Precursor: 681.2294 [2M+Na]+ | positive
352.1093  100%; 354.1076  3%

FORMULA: C17H19N3O2S
INSTRUMENT: Bruker timsTOF Pro 2
COLLISION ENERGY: 20 eV
CCS: 271.4
